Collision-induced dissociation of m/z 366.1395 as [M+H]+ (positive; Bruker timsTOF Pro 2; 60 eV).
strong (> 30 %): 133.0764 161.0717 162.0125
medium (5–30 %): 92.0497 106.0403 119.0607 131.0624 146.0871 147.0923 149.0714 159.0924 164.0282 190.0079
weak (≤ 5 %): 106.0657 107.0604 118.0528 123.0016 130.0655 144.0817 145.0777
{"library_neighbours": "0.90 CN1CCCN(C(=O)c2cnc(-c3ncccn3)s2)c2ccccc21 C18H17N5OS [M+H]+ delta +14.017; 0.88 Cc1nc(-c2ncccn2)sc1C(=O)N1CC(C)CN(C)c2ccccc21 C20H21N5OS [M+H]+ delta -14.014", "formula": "C19H19N5OS", "smiles": "CC1CN(C)c2ccccc2N(C(=O)c2cnc(-c3ncccn3)s2)C1"}
